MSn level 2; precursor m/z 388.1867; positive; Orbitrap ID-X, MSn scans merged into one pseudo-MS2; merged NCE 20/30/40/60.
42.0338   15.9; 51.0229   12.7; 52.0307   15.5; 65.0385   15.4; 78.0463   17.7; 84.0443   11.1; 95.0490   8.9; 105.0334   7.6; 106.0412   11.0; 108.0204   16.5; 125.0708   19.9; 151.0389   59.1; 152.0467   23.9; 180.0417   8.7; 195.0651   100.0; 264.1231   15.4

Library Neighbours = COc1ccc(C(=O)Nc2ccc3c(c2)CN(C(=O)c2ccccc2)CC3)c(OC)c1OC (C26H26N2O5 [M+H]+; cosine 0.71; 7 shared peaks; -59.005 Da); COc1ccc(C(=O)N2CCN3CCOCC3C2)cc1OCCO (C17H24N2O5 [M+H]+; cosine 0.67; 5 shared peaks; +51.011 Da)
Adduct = [M+H]+
Formula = C20H25N3O5
Smiles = c1c(C)nc(C)nc1OC1CCN(C(=O)c2ccc(OC)c(OC)c2OC)C1
